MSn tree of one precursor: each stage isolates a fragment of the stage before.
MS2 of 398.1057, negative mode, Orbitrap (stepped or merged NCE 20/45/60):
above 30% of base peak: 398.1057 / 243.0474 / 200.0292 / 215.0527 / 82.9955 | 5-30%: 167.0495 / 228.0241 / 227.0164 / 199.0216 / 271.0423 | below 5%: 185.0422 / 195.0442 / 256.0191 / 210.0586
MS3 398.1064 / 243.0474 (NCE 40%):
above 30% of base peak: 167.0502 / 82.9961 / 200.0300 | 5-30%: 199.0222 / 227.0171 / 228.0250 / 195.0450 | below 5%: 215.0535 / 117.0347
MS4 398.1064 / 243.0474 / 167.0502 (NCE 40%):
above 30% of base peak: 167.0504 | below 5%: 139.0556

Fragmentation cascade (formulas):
C21H20NO5S-, minus C7H9NO3 gives C14H11O2S-
{"adduct": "[M-H]-", "formula": "C21H21NO5S", "name": "4-hydroxy-2-(3-methoxyphenyl)-1-(oxolan-2-ylmethyl)-3-(thiophene-2-carbonyl)-2H-pyrrol-5-one", "smiles": "COc1cccc(C2C(C(=O)c3cccs3)=C(O)C(=O)N2CC2CCCO2)c1"}
